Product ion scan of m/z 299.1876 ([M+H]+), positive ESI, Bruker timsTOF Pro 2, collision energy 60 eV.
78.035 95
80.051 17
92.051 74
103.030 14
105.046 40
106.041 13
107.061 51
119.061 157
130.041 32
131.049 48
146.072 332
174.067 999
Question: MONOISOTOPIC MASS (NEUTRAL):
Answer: 298.1794
Question: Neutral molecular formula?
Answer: C17H22N4O
Question: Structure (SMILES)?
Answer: Cc1cc(C)n2ncc(C(=O)N3CCC4(CCC4)CC3)c2n1
